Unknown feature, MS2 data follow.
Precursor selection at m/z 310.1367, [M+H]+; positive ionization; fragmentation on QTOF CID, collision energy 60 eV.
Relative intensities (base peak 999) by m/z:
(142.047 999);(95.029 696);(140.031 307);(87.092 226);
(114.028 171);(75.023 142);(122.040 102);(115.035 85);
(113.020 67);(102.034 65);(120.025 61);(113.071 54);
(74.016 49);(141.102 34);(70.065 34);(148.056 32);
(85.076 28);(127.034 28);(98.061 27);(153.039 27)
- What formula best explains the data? C15H17F2N3O2
- Please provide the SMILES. O=C(C1CC(=O)N(c2ccc(F)cc2F)C1)N1CCNCC1
